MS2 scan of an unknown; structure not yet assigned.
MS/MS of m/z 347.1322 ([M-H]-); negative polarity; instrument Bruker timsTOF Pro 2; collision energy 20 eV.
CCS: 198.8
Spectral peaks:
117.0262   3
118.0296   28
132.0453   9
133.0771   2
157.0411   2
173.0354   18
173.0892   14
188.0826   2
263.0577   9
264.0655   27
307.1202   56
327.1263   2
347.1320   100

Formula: C17H18F2N4O2
Smiles: CC(C)Cn1ncc(C(=O)NCc2nc3ccccc3o2)c1C(F)F
